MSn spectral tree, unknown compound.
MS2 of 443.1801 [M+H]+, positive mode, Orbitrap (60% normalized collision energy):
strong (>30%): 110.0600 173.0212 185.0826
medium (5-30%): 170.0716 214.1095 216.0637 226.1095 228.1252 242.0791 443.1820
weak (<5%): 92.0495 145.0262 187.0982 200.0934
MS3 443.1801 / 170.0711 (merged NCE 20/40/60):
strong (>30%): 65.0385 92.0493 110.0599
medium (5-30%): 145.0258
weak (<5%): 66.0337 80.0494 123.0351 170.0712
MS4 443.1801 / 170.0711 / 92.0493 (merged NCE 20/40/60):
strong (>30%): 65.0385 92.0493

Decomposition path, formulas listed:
C22H22F3N6O+, minus C12H14F3N3O gives C10H8N3+, minus C4H2N2 gives C6H6N+
What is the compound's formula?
C22H21F3N6O
Assigned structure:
Cc1cccc(Nc2ccc(N3CCN(C(=O)c4cccc(C(F)(F)F)c4)CC3)nn2)n1
